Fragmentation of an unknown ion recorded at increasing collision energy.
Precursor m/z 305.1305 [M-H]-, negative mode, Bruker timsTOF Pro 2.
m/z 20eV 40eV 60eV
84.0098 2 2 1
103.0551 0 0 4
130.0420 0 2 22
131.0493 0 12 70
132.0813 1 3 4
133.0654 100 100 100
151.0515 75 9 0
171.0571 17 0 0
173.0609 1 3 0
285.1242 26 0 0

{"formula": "C16H19FN2O3", "name": "(2S,4R)-1-[2-(2,3-dihydro-1H-inden-5-yloxy)acetyl]-4-fluoropyrrolidine-2-carboxamide", "smiles": "NC(=O)C1CC(F)CN1C(=O)COc1ccc2c(c1)CCC2"}
